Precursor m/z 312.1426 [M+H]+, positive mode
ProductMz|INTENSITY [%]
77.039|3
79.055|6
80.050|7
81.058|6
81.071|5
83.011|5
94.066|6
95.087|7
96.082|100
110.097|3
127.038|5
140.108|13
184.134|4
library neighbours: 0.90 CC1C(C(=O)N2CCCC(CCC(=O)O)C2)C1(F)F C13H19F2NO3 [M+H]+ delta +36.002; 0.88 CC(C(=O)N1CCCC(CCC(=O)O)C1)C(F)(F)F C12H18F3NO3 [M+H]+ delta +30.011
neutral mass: 311.1344
formula: C13H20F3NO4
rdbe: 3
name: 3-{1-[2-(2,2,2-trifluoroethoxy)propanoyl]piperidin-3-yl}propanoic acid
smiles: O(CC(F)(F)F)C(C)C(=O)N1CCCC(CCC(=O)O)C1
instrument: Bruker timsTOF Pro 2
collision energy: 60 eV
ccs: 161.5
